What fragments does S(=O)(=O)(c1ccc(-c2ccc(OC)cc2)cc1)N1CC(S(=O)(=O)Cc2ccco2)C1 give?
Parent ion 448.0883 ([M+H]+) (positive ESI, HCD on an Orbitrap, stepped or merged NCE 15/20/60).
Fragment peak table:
mz = np.array([53.0386, 81.0332, 121.0643, 168.0577, 183.0805, 247.0421])
relInt = np.array([9, 100, 3, 3, 5, 5])
ann = ["C4H5+", "C5H5O+", "", "C12H8O+", "C13H11O+", "C13H11O3S+"]
